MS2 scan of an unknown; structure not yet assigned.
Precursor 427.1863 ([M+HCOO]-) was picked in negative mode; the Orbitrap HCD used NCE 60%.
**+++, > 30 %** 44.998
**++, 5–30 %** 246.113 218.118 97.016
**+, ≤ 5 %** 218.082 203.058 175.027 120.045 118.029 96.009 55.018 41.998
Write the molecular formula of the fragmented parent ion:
C23H27N2O6-
Interpret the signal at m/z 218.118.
C13H16NO2-
Seeing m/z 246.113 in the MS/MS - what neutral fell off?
C9H11NO3
Which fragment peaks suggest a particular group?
41.998 = cyanate
Composition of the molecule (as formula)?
C22H26N2O4
Unsaturation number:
11
Which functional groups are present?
amide; lactam; methoxy; benzene ring
Write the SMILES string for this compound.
CCCOc1ccc(CNC(=O)C2CC(=O)N(c3ccc(OC)cc3)C2)cc1
